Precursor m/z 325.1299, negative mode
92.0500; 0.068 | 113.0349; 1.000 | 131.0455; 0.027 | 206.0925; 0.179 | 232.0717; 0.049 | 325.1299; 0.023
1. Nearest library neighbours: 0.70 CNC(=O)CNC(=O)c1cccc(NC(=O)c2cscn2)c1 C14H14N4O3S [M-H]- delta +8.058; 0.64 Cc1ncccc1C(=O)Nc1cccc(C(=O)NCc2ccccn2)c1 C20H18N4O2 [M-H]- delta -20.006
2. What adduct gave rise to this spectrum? [M-H]-
3. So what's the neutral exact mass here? 326.1379
4. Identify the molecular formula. C17H18N4O3
5. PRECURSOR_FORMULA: C17H17N4O3-
6. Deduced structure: O=C(CCC(=O)Nc1ccccc1)NNC(=O)Nc1ccccc1
7. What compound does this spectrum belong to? 2-(4-anilino-4-oxobutanoyl)-N-phenylhydrazinecarboxamide
8. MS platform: Orbitrap ID-X
9. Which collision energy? NCE 20
